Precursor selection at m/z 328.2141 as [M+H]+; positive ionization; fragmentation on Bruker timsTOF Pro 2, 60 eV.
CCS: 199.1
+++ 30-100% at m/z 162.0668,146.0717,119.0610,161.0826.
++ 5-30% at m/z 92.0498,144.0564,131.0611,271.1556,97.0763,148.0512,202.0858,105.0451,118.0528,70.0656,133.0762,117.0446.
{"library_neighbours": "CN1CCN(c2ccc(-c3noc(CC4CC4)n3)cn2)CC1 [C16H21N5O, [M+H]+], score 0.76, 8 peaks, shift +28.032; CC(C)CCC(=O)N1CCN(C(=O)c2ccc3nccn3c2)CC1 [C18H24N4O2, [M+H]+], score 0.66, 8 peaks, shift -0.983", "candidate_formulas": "C18H25N5O (+2.8 ppm), C14H30FNO6 (+3.4 ppm), C12H27F2N5O3 (-4.2 ppm), C13H31FN3O3P (-5.8 ppm); 16 CHNOPSFCl formulas within 10 ppm", "formula": "C18H25N5O", "smiles": "c1cc(N2CCN(C)CC2)cnc1-c1noc(CCC2(C)CC2)n1"}
